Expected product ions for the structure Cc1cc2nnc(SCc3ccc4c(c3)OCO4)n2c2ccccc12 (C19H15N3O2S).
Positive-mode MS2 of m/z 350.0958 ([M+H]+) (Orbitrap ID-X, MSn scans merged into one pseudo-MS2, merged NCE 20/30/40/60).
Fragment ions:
135.044: 1000 C8H7O2+; 350.095: 293 C19H16N3O2S+; 51.023: 251; 77.038: 125 C6H5+; 95.049: 107 C6H7O+
79.054: 57 C6H7+; 105.033: 56 C7H5O+; 105.045: 30; 228.059: 24 C12H10N3S+
